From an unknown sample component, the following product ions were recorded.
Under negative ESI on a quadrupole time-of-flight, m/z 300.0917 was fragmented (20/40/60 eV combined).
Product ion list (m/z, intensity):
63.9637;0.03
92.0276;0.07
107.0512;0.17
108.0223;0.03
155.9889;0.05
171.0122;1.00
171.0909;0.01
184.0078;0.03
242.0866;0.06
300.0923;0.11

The [M-H]- assignment implies a neutral mass of 300.0917 + 1.0073 = 301.0990 Da.
Candidate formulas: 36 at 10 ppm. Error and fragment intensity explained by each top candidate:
C13H17ClFN3O2 -1.2 ppm, 97%
C13H19NO5S +1.9 ppm, 100%
C15H16N3O2P +3.2 ppm, 97%
C11H16FN5O2S -6.3 ppm, 98%
C13H16FNO6 +9.3 ppm, 98%
Assigning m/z 63.9637 as O2S- works for C13H19NO5S; the same peak has no subformula in C13H16FNO6.
Selected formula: C13H19NO5S (error +1.9 ppm, RDBE 5).
How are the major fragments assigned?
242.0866 C11H16NO3S-, loss of C2H2O2
171.0122 C7H7O3S-, loss of C6H11NO2
155.9889 C6H4O3S-, loss of C7H14NO2
107.0512 C7H7O-, loss of C6H11NO4S
92.0276 C6H4O-, loss of C7H14NO4S
Proposed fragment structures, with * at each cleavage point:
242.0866 *N(CC(C)C)S(=O)(=O)c1ccc(OC)cc1
171.0122 *S(=O)(=O)c1ccc(OC)cc1
155.9889 *Oc1ccc(S(*)(=O)=O)cc1
107.0512 *c1ccc(OC)cc1
Pretty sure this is c1(OC)ccc(S(=O)(=O)N(CC(=O)O)CC(C)C)cc1 - formula checks out as C13H19NO5S.
